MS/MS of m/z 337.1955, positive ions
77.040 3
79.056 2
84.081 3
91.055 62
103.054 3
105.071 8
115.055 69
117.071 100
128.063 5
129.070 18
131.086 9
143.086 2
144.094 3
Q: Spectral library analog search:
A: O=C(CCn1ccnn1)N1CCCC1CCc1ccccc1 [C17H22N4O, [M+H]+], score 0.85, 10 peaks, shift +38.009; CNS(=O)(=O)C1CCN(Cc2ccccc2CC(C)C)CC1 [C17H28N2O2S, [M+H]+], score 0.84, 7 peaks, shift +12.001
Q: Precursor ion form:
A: [M+H]+
Q: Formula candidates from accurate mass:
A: C13H23F3N6O (-1.0 ppm), C18H28N2O2S (+3.2 ppm), C17H27F3O3 (-8.9 ppm); 30 CHNOPSFCl formulas within 10 ppm
Q: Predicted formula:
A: C18H28N2O2S
Q: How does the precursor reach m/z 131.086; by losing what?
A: C8H18N2O2S
Q: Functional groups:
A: secondary amine, sulfonamide, benzene ring, pyrrolidine
Q: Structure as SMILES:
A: C(NC1CC(c2ccccc2)C1(C)C)C1CCN(S(C)(=O)=O)C1
Q: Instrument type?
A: Bruker timsTOF Pro 2
Q: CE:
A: 60 eV
Q: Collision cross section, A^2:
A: 181.3
